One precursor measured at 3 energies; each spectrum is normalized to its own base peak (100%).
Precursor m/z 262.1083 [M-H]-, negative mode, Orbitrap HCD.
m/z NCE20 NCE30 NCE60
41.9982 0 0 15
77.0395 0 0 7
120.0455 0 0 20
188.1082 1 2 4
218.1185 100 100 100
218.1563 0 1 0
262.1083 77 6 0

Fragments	218.1185 C13H16NO2-; 120.0455 C7H6NO-; 41.9982 CNO-
Formula	C14H17NO4
Smiles	CC1(C)OCCC1NC(=O)c1ccc(C(=O)O)cc1
Name	4-[(2,2-dimethyloxolan-3-yl)carbamoyl]benzoic acid
